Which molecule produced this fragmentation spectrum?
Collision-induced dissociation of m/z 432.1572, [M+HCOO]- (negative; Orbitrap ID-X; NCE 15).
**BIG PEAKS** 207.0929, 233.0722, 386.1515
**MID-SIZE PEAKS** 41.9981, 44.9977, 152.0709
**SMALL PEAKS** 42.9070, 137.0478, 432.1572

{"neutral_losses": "CH2O2 (formic acid from the adduct) to 386.1515", "diagnostic_ions": "41.9981 = cyanate", "formula": "C20H22FN3O4", "rdbe": "11", "smiles": "C(NC(=O)Nc1cccc(OC)c1OC)C1CC(=O)N(c2ccc(F)cc2)C1"}
